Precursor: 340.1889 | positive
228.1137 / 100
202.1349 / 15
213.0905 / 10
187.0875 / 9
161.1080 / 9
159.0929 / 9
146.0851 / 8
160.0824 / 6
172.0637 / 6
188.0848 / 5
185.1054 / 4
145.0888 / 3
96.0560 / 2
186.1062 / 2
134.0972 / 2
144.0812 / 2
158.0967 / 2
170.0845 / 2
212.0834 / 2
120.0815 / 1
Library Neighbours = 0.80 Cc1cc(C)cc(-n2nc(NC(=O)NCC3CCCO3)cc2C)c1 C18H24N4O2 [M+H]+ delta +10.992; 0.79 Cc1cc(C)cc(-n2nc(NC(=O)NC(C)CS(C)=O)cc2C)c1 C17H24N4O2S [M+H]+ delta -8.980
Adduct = [M+H]+
Formula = C17H21N7O
Fragments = 228.1137 C13H14N3O+, 202.1349 C12H16N3+
Name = 3-[1-(3,5-dimethylphenyl)-3-methyl-1H-pyrazol-5-yl]-1-[1-(1H-1,2,4-triazol-3-yl)ethyl]urea
Smiles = Cc1cc(C)cc(-n2nc(C)cc2NC(=O)NC(C)c2nc[nH]n2)c1
Instrument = Bruker timsTOF Pro 2
Collision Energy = 40 eV
Ccs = 183.7
